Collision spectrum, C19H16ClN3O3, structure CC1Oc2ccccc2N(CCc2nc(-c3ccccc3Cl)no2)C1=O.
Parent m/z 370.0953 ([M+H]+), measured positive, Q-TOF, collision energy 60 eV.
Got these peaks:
<mz_array>77.039 91.055 93.034 93.071 103.055 120.045 120.082 130.066 131.051 133.052 136.076 138.011 146.061 148.076 153.022 164.072</mz_array>
<intensity_array>7 5 6 4 10 100 4 5 7 5 11 6 11 37 10 4</intensity_array>
